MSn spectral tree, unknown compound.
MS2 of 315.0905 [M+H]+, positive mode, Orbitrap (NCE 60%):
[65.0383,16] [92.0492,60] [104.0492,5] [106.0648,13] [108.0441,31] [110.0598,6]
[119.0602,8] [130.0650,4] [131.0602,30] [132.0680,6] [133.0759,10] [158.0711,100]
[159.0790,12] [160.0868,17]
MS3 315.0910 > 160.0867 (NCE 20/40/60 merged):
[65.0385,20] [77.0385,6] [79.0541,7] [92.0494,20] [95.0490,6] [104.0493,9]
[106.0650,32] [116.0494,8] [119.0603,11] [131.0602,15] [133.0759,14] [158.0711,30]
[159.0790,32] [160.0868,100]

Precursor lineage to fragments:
C15H15N4O2S+ -(C6H5NO2S)-> C9H10N3+
formula: C15H14N4O2S
smiles: Nc1ccc(S(=O)(=O)Nc2ccnn2-c2ccccc2)cc1
name: sulfaphenazole
